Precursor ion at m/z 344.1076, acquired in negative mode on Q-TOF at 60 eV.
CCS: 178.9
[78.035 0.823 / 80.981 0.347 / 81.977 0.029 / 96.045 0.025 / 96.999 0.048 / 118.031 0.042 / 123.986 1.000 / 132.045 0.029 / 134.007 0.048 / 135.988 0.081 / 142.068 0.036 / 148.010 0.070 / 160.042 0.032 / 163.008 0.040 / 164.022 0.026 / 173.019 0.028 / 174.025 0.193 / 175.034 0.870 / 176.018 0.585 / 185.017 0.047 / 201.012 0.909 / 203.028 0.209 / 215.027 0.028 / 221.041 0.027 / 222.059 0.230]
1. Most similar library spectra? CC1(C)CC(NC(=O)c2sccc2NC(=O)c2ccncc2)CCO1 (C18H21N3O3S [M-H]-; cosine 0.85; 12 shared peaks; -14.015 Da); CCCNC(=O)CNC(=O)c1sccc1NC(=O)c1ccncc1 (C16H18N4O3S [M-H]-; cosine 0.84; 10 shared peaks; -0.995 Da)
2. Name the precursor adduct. [M-H]-
3. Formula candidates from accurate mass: C17H19N3O3S (+0.5 ppm), C17H17ClFN5 (-2.2 ppm), C11H20N7O2PS (+3.5 ppm), C15H24NO4PS (-4.3 ppm); 70 CHNOPSFCl formulas within 10 ppm
4. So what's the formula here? C17H19N3O3S
5. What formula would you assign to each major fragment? 222.059 C11H12NO2S-; 203.028 C10H7N2OS-; 201.012 C10H5N2OS-; 176.018 C9H6NOS-; 175.034 C9H7N2S-; 123.986 C5H2NOS-; 80.981 C4HS-; 78.035 C5H4N-
6. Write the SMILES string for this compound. CC1CN(C(=O)c2sccc2NC(=O)c2ccncc2)CC(C)O1
